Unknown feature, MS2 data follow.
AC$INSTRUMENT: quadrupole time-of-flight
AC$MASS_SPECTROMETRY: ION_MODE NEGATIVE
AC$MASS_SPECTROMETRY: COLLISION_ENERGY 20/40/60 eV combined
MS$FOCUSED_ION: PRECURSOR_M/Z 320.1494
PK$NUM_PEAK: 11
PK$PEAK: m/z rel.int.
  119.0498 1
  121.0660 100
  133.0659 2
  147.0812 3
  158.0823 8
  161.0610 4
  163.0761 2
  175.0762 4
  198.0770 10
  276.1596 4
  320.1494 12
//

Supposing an [M-H]- ion, M works out to 320.1494 + 1.0073 = 321.1567 Da.
Q: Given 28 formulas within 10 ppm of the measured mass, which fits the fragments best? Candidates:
C11H24N5O4P +0.3 ppm, 94%
C10H20FN7O4 +1.9 ppm, 97%
C15H25F2NO2S -2.3 ppm, 94%
C17H23NO5 -2.9 ppm, 100%
C10H23N7O3S -5.1 ppm, 100%
Result: C17H23NO5 (-2.9 ppm, RDBE 7). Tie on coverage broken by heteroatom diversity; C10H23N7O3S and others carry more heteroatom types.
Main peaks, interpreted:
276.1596 C16H22NO3-, loss of carbon dioxide (CO2)
198.0770 C9H12NO4-, loss of C8H10O
175.0762 C11H11O2-, loss of C6H11NO3
161.0610 C10H9O2-, loss of C7H13NO3
158.0823 C7H12NO3-, loss of C10H10O2
147.0812 C10H11O-, loss of C7H11NO4
121.0660 C8H9O-, loss of C9H13NO4
Name: 2-[2-(2,4-dimethylphenoxy)-N-(oxan-4-yl)acetamido]acetic acid; Formula: C17H23NO5; SMILES: Cc1ccc(OCC(=O)N(CC(=O)O)C2CCOCC2)c(C)c1
